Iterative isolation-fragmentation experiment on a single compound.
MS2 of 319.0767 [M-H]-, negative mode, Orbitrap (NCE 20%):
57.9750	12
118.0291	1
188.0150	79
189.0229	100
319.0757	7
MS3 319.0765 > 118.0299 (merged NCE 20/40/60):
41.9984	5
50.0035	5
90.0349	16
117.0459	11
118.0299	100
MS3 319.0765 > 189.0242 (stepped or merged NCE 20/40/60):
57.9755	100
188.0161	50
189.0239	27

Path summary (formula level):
C16H11N6S- -(C8H6N2)-> C8H5N4S-
FORMULA: C16H12N6S
SMILES: c1cccc2nc3[nH]nc(SCc4nc5ccccc5[nH]4)n3c12
NAME: 3-[(1H-benzimidazol-2-ylmethyl)sulfanyl]-9H-[1,2,4]triazolo[4,3-a]benzimidazole
